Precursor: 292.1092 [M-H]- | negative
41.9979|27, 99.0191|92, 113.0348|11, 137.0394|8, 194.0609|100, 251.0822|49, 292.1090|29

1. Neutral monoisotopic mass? 293.1176
2. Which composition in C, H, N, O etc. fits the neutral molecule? C14H16FN3O3
3. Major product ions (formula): 113.0348 C4H5N2O2-; 41.9979 CNO-
4. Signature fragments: 41.9979 = cyanate
5. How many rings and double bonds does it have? 8
6. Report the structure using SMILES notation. Cc1nocc1NC(=O)NCC(C)(O)c1ccc(F)cc1
7. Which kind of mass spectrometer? Orbitrap ID-X
8. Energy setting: NCE 15%
